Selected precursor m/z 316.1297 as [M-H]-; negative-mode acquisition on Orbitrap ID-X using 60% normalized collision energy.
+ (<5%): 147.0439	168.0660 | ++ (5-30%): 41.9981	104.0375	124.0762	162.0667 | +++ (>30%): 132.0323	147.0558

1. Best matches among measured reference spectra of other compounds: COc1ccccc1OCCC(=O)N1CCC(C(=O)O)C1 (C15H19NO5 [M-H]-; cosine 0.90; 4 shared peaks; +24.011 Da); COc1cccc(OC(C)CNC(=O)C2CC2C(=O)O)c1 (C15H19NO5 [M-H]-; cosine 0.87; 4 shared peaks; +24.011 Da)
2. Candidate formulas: C16H19N3O4 (-1.8 ppm), C8H21ClFN7O3 (-2.7 ppm), C16H22ClF2NO (+3.7 ppm); 19 CHNOPSFCl formulas within 5 ppm
3. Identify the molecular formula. C16H19N3O4
4. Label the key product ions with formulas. 147.0558 C8H7N2O-; 132.0323 C7H4N2O-; 41.9981 CNO-
5. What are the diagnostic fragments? 41.9981 = cyanate
6. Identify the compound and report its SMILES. Cn1cc(C(=O)NC2CCC(C(=O)O)CC2)c(-c2ccco2)n1
7. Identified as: 4-[3-(furan-2-yl)-1-methyl-1H-pyrazole-4-amido]cyclohexane-1-carboxylic acid
